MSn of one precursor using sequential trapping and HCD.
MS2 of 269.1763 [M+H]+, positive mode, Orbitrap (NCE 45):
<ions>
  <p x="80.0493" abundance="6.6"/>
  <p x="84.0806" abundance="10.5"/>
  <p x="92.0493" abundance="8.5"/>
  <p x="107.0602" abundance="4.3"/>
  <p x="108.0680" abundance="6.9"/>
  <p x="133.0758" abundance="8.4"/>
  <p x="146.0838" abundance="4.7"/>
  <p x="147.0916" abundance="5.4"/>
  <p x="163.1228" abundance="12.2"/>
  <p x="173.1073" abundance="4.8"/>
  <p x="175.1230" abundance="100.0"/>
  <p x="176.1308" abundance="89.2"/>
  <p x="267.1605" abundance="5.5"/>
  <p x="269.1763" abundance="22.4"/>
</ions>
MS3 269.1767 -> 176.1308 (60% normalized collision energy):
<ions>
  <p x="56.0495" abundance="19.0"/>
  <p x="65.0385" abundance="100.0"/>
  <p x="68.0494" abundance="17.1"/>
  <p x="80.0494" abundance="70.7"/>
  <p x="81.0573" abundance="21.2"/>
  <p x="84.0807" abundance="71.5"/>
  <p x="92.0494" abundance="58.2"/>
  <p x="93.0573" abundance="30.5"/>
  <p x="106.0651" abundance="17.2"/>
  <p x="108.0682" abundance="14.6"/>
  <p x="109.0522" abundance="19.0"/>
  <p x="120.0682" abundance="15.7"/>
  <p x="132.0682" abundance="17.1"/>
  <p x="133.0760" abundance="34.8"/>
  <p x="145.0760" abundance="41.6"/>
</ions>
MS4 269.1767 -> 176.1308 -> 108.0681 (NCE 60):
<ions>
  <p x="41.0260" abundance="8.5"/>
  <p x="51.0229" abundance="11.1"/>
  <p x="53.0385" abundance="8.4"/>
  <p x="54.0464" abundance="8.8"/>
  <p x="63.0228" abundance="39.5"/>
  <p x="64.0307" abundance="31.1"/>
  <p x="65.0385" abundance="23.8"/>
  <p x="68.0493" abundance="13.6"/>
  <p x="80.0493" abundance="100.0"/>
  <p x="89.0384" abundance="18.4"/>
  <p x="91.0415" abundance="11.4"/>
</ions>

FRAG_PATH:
C16H21N4+ -(C5H5N2)-> C11H16N2+ -(C5H8)-> C6H8N2+
Composition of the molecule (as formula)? C16H20N4
In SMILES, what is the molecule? c1ccc(NCc2ccnc(N3CCCCC3)c2)nc1
